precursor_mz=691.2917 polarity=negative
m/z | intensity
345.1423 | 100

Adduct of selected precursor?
[2M-H]-
Formula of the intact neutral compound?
C19H20F2N2O2
Annotate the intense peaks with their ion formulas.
345.1423 C19H19F2N2O2-
Molecular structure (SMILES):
Cc1cc(C(=O)N2CCC(Cc3ccc(F)c(F)c3)CC2)cc(O)n1
Identified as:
4-{4-[(3,4-difluorophenyl)methyl]piperidine-1-carbonyl}-6-methylpyridin-2-ol
Which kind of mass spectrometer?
Bruker timsTOF Pro 2
Energy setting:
60 eV
Collision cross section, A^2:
260.2
